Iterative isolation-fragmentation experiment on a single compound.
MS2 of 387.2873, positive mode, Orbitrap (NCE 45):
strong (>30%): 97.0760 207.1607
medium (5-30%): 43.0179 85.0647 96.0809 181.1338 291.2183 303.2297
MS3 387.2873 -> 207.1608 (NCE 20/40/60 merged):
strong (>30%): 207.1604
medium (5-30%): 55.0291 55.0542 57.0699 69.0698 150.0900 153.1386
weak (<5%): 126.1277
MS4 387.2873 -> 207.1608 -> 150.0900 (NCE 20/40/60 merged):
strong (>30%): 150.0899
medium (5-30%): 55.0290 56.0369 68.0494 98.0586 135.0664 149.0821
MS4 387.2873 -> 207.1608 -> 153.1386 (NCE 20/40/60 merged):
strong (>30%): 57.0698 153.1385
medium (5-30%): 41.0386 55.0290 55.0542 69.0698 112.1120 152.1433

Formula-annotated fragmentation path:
C21H35N6O+ -(C10H16N2O)-> C11H19N4+ -(C4H9)-> C7H10N4+
C21H35N6O+ -(C10H16N2O)-> C11H19N4+ -(C2H2N2)-> C9H17N2+
1. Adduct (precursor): [M+H]+
2. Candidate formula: C21H34N6O
3. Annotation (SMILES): Cc1cc(C)n(Cc2nnc(N3CCC(C(C)(C)C)C3)n2CC2CCCO2)n1
